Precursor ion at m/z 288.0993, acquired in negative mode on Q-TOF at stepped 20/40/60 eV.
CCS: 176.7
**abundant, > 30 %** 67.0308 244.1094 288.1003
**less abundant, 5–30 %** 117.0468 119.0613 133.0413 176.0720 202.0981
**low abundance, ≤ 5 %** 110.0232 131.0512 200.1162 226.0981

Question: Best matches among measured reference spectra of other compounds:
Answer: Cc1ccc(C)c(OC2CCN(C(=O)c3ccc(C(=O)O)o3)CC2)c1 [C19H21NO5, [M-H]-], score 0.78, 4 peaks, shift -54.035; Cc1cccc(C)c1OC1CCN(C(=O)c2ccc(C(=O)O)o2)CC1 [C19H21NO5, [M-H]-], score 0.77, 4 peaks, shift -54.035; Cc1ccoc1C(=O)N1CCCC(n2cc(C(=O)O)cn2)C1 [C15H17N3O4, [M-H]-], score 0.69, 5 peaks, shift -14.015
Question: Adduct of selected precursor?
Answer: [M-H]-
Question: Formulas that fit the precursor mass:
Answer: C14H21ClFNS (-0.5 ppm), C14H15N3O4 (+1.1 ppm), C7H21ClN5O3P (-1.7 ppm); 33 CHNOPSFCl formulas within 10 ppm
Question: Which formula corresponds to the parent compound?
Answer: C14H15N3O4
Question: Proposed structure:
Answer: n1cc(C(=O)O)cn1C1CCCN(C(=O)c2ccco2)C1
